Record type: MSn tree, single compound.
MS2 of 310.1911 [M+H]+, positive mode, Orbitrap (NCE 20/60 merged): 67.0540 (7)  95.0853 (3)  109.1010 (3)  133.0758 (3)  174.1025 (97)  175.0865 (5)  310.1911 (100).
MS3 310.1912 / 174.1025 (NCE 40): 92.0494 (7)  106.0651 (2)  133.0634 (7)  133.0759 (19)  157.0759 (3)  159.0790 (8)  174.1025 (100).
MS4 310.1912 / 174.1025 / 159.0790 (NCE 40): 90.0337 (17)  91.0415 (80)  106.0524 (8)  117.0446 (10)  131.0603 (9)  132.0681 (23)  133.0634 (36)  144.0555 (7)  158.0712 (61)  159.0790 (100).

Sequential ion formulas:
C19H24N3O+, minus C9H12O gives C10H12N3+, minus CH3 gives C9H9N3+
formula: C19H23N3O
class: Organoheterocyclic compounds > Diazanaphthalenes > Benzodiazines
smiles: C(C(=O)Nc1ccc2nc(C)c(C)nc2c1)C1CC2CCC1C2
